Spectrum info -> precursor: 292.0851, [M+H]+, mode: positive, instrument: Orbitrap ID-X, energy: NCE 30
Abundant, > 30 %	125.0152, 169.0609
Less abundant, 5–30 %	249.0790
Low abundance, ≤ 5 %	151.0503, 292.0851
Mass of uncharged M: 291.0775. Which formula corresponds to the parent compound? C14H14ClN3O2. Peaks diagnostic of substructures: 125.0152 = chlorobenzyl. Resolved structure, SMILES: O=C(NCc1ccc(Cl)cc1)c1cn2c(n1)COCC2. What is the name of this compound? N-[(4-chlorophenyl)methyl]-5H,6H,8H-imidazo[2,1-c][1,4]oxazine-2-carboxamide.
